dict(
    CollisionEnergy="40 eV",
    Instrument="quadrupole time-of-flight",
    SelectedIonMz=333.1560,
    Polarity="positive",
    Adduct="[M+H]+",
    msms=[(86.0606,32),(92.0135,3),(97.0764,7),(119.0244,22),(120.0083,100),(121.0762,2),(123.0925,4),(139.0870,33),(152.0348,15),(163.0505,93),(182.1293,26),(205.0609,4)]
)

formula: C16H20N4O4
smiles: C1CN(C(=O)c2ccc(C(=O)OC)[nH]2)C(c2c(C)n[nH]c2C)CO1
